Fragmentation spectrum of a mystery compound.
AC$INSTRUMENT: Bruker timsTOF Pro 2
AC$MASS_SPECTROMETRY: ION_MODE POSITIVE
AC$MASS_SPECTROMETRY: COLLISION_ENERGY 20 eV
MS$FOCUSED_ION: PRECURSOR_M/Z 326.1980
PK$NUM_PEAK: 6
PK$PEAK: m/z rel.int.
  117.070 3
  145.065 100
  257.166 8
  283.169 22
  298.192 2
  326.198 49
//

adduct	[M+H]+
formula	C18H23N5O
smiles	CN(C)C1CN(C(=O)c2cccc3c2CCC3)CC1n1ccnn1
